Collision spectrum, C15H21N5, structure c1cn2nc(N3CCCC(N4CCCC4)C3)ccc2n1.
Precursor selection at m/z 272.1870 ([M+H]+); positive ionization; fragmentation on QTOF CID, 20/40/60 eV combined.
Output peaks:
92.0374[2] 93.0451[3] 105.0453[2] 118.0419[11] [C6H4N3+] 119.0478[9] [C6H5N3+] 119.0606[4] 120.0561[12] [C6H6N3+] 132.0562[4] [C7H6N3+] 145.0510[4] [C7H5N4+] 146.0716[4] [C8H8N3+] 147.0668[27] [C7H7N4+] 147.0922[7] 159.0668[8] [C8H7N4+] 160.0745[2] [C8H8N4+] 173.0827[19] [C9H9N4+] 174.0931[3] 178.1342[3] 201.1139[100] [C11H13N4+] 272.1874[61] [C15H22N5+]
Collision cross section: 164.1
